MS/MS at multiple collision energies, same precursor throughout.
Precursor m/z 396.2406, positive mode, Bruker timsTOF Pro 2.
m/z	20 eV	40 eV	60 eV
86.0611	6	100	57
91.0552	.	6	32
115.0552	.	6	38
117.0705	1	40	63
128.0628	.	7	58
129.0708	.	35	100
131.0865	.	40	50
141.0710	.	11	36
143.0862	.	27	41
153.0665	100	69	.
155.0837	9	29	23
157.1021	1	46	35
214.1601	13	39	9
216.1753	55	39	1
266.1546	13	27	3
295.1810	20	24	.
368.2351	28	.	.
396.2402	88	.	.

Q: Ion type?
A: [M+H]+
Q: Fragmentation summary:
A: 216.1753 C15H22N+; 214.1601 C15H20N+; 157.1021 C12H13+; 143.0862 C11H11+; 141.0710 C11H9+; 131.0865 C10H11+; 129.0708 C10H9+; 128.0628 C10H8+
Q: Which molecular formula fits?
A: C22H29N5O2
Q: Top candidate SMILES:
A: CN(C)C(=O)Cn1cc(C(=O)N2CCCC3(CCCCc4ccccc43)C2)nn1
